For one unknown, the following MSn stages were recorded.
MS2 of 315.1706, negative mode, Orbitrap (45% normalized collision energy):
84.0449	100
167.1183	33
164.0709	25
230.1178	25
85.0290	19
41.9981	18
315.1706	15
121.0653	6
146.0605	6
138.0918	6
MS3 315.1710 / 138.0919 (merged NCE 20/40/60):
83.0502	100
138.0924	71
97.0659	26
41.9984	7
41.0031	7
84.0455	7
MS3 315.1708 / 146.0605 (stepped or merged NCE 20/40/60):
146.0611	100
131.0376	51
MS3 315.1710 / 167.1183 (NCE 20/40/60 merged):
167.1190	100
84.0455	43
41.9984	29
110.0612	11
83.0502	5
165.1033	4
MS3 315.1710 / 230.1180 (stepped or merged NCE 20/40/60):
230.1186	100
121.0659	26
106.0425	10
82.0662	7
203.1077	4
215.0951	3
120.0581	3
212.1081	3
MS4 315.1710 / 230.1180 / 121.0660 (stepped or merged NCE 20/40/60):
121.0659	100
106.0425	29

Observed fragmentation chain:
C18H23N2O3-, minus C10H11NO2 gives C8H12NO-
C18H23N2O3-, minus C9H15NO2 gives C9H8NO-
C18H23N2O3-, minus C9H8O2 gives C9H15N2O-
C18H23N2O3-, minus C4H7NO gives C14H16NO2-, minus C6H7NO gives C8H9O-
{"adduct": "[M-H]-", "formula": "C18H24N2O3", "smiles": "CCc1ccc(O)c(C(=O)N2CCC(NC(=O)C3CC3)CC2)c1", "name": "N-[1-(5-ethyl-2-hydroxybenzoyl)piperidin-4-yl]cyclopropanecarboxamide"}
